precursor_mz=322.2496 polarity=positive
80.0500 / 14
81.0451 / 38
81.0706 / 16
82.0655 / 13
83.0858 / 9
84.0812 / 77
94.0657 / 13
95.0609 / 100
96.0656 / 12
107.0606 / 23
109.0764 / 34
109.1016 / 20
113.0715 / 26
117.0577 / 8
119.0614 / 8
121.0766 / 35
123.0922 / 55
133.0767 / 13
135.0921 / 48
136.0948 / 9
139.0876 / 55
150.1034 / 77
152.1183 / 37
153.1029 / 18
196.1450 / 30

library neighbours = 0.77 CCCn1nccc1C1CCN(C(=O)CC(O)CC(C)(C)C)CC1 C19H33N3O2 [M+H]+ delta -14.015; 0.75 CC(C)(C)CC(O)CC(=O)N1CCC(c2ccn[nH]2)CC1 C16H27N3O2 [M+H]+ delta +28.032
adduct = [M+H]+
formula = C18H31N3O2
diagnostic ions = 84.0812 = tetrahydropyridinium (piperidine type)
smiles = C1CN(C(=O)CC(CC)C(C)C)CCC1c1ccnn1CCO
instrument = Bruker timsTOF Pro 2
collision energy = 60 eV
ccs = 191.4
